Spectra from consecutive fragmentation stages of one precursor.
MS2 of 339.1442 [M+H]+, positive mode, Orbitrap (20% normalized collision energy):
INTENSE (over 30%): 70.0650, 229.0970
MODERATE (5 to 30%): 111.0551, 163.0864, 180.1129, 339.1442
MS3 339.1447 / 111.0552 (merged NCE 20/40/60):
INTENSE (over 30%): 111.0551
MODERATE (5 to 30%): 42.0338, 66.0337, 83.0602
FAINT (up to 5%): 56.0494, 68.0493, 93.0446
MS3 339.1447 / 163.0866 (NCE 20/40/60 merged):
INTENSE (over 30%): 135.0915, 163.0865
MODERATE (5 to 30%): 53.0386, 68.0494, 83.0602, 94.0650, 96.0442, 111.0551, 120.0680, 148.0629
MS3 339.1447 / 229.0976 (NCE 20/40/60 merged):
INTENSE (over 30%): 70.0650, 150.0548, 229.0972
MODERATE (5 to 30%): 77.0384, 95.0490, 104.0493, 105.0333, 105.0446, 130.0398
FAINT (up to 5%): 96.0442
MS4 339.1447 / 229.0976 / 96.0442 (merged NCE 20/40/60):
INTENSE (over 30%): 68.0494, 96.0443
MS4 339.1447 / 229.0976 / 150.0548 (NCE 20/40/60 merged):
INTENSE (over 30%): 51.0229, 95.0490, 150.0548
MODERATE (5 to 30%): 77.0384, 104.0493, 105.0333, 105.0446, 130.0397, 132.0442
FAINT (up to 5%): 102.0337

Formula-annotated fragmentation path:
C18H19N4O3+, minus C13H12N2O2 gives C5H7N2O+
C18H19N4O3+, minus C9H8N2O2 gives C9H11N2O+
C18H19N4O3+, minus C5H6N2O gives C13H13N2O2+, minus C8H7NO gives C5H6NO+
Q: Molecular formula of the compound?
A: C18H18N4O3
Q: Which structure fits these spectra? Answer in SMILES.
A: Cc1ccc(OC2CCN(C(=O)Cc3noc4ccccc34)C2)nn1
